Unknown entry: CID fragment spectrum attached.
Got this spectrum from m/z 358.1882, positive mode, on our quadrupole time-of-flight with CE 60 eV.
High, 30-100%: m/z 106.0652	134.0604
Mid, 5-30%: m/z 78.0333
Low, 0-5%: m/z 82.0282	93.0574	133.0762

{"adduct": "[M+H]+", "fragments": "134.0604 C8H8NO+; 106.0652 C7H8N+; 93.0574 C6H7N+; 82.0282 C4H4NO+; 78.0333 C5H4N+", "formula": "C18H23N5O3", "groups": "amide, aniline nitrogen, pyridine, pyrrolidine, pyrimidine", "smiles": "Cn1c(N2CCC(NC(=O)CCc3ccccn3)C2)cc(=O)n(C)c1=O"}
